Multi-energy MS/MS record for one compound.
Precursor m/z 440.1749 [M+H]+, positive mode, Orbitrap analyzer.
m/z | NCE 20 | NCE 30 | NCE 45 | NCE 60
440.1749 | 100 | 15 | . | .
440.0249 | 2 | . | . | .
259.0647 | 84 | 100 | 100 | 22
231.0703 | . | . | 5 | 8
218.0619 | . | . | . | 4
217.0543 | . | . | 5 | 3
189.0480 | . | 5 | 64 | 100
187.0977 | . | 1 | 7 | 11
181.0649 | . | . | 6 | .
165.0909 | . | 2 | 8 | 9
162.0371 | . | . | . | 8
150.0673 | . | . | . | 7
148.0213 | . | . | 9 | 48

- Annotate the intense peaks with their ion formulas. 259.0647 C12H11N4OS+, 187.0977 C10H11N4+
- Proposed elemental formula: C22H25N5O3S
- In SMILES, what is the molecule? COc1ccc(CCNC(=O)CSc2nnc3n2CCN3c2ccccc2)cc1OC
